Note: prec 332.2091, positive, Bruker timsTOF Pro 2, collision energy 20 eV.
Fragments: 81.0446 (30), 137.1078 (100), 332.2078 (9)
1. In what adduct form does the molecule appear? [M+H]+
2. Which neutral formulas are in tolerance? C15H30N3O3P (-2.0 ppm), C16H30ClN3O2 (-2.5 ppm), C17H25N5O2 (+3.0 ppm), C11H27F2N5O4 (-3.9 ppm); 16 CHNOPSFCl formulas within 10 ppm
3. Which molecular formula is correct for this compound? C17H25N5O2
4. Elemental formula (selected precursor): C17H26N5O2+
5. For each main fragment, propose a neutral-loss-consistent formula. 137.1078 C8H13N2+; 81.0446 C4H5N2+
6. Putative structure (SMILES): Cc1nnc(C23COCC2CN(Cc2cnn(C(C)(C)C)c2)C3)o1
